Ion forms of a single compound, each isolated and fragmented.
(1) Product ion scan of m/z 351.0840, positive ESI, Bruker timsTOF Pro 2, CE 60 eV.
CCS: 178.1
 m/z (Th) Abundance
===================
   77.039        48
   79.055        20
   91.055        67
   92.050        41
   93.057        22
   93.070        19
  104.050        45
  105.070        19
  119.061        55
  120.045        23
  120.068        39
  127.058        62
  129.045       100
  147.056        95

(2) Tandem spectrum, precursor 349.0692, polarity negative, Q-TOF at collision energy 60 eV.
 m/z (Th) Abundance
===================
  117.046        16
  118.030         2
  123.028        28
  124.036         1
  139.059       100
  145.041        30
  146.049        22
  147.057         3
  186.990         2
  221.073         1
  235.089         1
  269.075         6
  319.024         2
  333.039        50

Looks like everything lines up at 350.0767 from 351.0840 as [M+H]+, 350.0765 from 349.0692 as [M-H]- neutral.
{"formula": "C16H18N2O3S2", "fragments": "from the [M-H]- precursor, 333.039 C15H13N2O3S2-; 146.049 C8H6N2O-; 145.041 C8H5N2O-; 139.059 C8H11S-; 123.028 C7H7S-", "smiles": "CC(C)(C)c1ccc(S(=O)(=O)Nc2cccc3c2C(=O)NC3)s1"}
